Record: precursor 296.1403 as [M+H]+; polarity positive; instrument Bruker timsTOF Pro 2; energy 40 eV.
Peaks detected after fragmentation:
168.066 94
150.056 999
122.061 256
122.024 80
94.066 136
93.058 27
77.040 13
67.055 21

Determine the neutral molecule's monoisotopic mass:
295.1321
Elemental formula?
C17H17N3O2
Rings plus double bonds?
11
Which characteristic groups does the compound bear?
benzene ring
Q: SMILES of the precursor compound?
CCc1ccc(-c2noc(-c3coc(C4CCC4)n3)n2)cc1
